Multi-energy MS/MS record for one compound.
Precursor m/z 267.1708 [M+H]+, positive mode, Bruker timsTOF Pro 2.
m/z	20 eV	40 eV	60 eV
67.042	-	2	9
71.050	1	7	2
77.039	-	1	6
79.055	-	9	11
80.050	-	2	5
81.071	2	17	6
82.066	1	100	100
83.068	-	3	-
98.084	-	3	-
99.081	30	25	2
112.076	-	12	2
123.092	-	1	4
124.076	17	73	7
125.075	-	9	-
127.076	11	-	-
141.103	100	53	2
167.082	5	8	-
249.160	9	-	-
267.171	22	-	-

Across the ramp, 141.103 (C7H13N2O+) is the base peak at the low end and 82.066 (C5H8N+) at the high end.
{"fragments": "141.103 C7H13N2O+, 127.076 C7H11O2+, 124.076 C7H10NO+, 112.076 C6H10NO+, 99.081 C6H11O+, 82.066 C5H8N+, 81.071 C6H9+, 79.055 C6H7+", "formula": "C14H22N2O3", "smiles": "Cc1noc(C)c1CCNC(=O)C1CCCOC1C"}
